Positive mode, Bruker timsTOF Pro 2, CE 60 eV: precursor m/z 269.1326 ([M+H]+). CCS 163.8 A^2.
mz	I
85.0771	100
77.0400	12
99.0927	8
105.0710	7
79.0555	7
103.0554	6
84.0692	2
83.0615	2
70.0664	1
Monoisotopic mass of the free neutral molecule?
268.1245
Key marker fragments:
77.0400 = phenyl
Chemical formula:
C13H20N2O2S
Assigned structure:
Cc1ccc(S(=O)(=O)N2CCNC(C)C2)cc1C
Q: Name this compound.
1-(3,4-dimethylbenzenesulfonyl)-3-methylpiperazine
